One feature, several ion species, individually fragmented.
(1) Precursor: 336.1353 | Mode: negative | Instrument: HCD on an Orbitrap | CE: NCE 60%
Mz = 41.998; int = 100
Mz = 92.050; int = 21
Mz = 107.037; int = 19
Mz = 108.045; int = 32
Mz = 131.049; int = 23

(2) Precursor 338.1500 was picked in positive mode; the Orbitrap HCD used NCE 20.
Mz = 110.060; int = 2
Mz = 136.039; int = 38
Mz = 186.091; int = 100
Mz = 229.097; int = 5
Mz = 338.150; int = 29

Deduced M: 337.1426 from 336.1353 as [M-H]-, 337.1427 from 338.1500 as [M+H]+.
{"formula": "C19H19N3O3", "fragments": "from the [M-H]- precursor, 41.998 CNO-", "smiles": "Cc1ccc(-c2nc(CCNC(=O)c3ccc(=O)n(C)c3)co2)cc1"}
